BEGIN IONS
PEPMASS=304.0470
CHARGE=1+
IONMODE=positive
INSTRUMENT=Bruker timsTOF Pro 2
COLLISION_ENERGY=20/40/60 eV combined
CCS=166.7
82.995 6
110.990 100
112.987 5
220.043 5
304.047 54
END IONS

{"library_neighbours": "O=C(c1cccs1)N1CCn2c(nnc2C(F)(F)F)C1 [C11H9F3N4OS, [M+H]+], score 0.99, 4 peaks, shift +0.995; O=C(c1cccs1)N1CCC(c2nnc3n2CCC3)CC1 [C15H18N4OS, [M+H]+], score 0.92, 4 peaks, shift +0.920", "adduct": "[M+H-NH3]+", "formula": "C15H16N2O2S2", "smiles": "c12c(sc(NC(=O)c3cccs3)c1C(N)=O)CC(C)CC2"}
